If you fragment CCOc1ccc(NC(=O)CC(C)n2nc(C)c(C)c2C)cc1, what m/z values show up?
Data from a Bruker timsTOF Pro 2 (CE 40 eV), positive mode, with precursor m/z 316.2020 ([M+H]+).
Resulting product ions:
strong (>30%): 111.0919 [C6H11N2+] 137.1079 [C8H13N2+] 206.1179 [C12H16NO2+]
medium (5-30%): 69.0335 [C4H5O+] 108.0447 [C6H6NO+] 110.0601 [C6H8NO+] 136.0762 [C8H10NO+] 138.0918 [C8H12NO+] 160.0764 [C10H10NO+] 179.1186 [C10H15N2O+] 188.1073 [C12H14NO+]
weak (<5%): 164.1073 [C10H14NO+] 178.0861 [C10H12NO2+]
